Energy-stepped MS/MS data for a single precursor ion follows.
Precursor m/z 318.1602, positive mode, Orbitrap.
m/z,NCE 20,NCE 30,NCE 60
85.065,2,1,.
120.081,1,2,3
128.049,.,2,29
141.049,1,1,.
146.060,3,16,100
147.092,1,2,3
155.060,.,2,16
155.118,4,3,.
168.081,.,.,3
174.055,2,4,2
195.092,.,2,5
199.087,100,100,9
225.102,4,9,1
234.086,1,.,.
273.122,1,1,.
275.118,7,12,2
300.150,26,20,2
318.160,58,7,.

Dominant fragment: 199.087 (C12H11N2O+) at low energy, 146.060 (C9H8NO+) at high energy.
What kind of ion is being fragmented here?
[M+H]+
Based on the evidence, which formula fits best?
C20H19N3O
Annotated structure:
N1(C(=O)c2ccc3ccccc3n2)CCN(c2ccccc2)CC1
